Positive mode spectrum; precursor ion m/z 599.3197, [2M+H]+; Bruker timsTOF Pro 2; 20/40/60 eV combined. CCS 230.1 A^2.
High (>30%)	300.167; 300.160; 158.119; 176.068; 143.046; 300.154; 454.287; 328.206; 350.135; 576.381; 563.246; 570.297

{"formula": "C15H25NO3S", "groups": "carboxylic acid; amide; thioether; piperidine", "smiles": "O=C(O)CCC1CCCCN1C(=O)CC1CCSCC1"}
